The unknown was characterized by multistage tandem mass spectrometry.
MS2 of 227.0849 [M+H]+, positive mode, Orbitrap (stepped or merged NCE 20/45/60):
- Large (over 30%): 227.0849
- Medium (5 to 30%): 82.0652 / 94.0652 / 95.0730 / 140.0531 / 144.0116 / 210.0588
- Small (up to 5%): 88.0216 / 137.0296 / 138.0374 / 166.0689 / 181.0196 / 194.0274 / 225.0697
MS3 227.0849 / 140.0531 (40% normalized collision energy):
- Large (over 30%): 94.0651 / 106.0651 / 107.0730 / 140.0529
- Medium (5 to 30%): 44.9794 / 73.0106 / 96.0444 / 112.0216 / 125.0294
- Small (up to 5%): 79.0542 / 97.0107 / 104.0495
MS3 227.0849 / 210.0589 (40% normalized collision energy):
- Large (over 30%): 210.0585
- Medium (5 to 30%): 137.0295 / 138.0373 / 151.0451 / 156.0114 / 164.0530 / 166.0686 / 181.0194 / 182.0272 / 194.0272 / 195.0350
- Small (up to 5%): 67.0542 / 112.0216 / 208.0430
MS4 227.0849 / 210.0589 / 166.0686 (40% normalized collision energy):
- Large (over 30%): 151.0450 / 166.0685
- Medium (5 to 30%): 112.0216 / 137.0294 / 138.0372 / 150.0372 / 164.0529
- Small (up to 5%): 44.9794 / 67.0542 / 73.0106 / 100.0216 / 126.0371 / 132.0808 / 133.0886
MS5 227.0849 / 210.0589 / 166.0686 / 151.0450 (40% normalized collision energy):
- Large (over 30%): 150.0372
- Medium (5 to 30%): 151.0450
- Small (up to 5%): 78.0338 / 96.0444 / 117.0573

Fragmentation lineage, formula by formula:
C10H15N2O2S+, minus C3H5NO2 gives C7H10NS+
C10H15N2O2S+, minus H3N gives C10H12NO2S+, minus CO2 gives C9H12NS+, minus CH3 gives C8H9NS+
What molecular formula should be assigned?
C10H14N2O2S
What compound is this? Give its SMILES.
Cc1nc(C2CCNCC2)sc1C(=O)O
